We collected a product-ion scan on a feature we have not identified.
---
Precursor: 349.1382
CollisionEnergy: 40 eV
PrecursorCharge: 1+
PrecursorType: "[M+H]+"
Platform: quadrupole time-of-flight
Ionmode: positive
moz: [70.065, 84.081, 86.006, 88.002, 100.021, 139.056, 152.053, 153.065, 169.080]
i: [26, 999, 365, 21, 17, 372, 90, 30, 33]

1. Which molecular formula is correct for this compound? C18H21FN2O2S
2. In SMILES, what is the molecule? c1c(CCC(=O)N2CCCCC2c2nccs2)ccc(OC)c1F
